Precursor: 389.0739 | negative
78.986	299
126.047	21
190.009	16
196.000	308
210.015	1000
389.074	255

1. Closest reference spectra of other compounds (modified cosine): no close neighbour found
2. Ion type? [M-H]-
3. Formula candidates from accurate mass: C14H16F2N4O5S (+0.6 ppm), C17H24ClO4PS (-2.5 ppm), C10H20F5N2O4PS (+2.6 ppm); 200 CHNOPSFCl formulas within 10 ppm
4. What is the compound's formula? C14H16F2N4O5S
5. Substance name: 2-[4-(difluoromethyl)-5-methanesulfonyl-2H-1,2,3-triazol-2-yl]-N-(3,4-dimethoxyphenyl)acetamide
6. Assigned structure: COc1ccc(NC(=O)Cn2nc(C(F)F)c(S(C)(=O)=O)n2)cc1OC
7. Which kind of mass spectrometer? Bruker timsTOF Pro 2
8. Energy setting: 20 eV
9. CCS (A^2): 188.6
